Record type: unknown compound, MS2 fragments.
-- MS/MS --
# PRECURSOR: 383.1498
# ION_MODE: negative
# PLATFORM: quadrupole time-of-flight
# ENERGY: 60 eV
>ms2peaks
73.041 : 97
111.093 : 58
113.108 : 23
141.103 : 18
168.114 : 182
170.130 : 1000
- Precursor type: [M+HCOO]-
- Which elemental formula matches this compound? C16H23ClN4O2
- Which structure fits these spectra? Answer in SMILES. O=C(CNC(=O)NCc1ccc(Cl)cc1)NCC1CCNCC1
